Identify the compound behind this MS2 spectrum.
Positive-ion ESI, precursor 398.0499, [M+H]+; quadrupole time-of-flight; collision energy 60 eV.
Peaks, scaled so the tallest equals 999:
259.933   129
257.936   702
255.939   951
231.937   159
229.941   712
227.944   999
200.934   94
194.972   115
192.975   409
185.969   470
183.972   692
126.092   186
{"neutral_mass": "397.0419", "precursor_ion": "C17H18Cl2N3O2S+", "fragments": "255.939 C10H4Cl2NOS+; 227.944 C9H4Cl2NS+; 192.975 C9H4ClNS+; 126.092 C7H12NO+", "formula": "C17H17Cl2N3O2S", "rdbe": "10", "groups": "amide; tertiary amine; benzene ring; morpholine; pyrrolidine; thiazole; aryl chloride", "smiles": "CN1CCOC2CN(C(=O)c3csc(-c4ccc(Cl)c(Cl)c4)n3)CC21"}
